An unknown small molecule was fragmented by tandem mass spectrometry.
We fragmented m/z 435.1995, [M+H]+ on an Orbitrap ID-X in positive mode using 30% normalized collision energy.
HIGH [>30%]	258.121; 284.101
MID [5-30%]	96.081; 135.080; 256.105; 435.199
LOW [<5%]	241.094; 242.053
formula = C22H25F3N4O2
smiles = O(C)c1ccc(CCNC(=O)N2CCC3CN(c4ccc(C(F)(F)F)cn4)CC32)cc1
name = N-[2-(4-methoxyphenyl)ethyl]-5-[5-(trifluoromethyl)pyridin-2-yl]-octahydropyrrolo[3,4-b]pyrrole-1-carboxamide
